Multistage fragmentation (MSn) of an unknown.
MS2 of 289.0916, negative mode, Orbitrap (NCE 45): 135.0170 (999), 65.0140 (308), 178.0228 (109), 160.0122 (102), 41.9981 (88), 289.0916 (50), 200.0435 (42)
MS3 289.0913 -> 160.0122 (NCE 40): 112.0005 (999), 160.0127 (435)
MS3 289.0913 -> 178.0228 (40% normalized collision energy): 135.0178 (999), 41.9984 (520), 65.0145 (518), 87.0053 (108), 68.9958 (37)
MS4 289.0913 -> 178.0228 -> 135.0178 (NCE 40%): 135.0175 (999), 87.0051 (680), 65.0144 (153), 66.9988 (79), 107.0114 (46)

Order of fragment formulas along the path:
C11H12F3N4O2- -(C6H11NO2)-> C5HF3N3-
C11H12F3N4O2- -(C6H9NO)-> C5H3F3N3O- -(CHNO)-> C4H2F3N2-
adduct: [M-H]-
formula: C11H13F3N4O2
smiles: NC(=O)C1CCCN(C(=O)c2cc(C(F)(F)F)[nH]n2)C1
name: 1-[3-(trifluoromethyl)-1H-pyrazole-5-carbonyl]piperidine-3-carboxamide
